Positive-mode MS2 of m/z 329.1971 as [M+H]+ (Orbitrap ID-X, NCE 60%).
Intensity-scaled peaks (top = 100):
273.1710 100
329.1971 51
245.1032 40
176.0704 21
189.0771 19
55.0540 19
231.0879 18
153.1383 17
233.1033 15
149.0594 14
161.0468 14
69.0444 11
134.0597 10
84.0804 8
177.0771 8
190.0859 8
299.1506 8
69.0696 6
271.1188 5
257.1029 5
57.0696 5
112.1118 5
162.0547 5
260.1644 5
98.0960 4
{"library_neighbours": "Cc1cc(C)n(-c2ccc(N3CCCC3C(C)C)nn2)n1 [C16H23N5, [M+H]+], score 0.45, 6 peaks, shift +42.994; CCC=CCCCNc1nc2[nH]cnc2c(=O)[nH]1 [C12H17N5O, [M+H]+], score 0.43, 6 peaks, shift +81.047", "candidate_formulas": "C18H24N4O2 (-0.3 ppm), C15H28ClF3N2 (+1.6 ppm), C10H28N6O4S (+1.7 ppm), C13H25ClN8 (+2.3 ppm), C11H21FN10O (+4.4 ppm); 16 CHNOPSFCl formulas within 5 ppm", "formula": "C18H24N4O2", "fragments": "273.1710 C15H21N4O+, 245.1032 C12H13N4O2+, 231.0879 C11H11N4O2+, 189.0771 C9H9N4O+, 55.0540 C4H7+", "groups": "benzene ring; piperidine", "smiles": "CC1CCN(c2nnc(-c3ccc4c(c3)OCCO4)n2C)CC1C"}
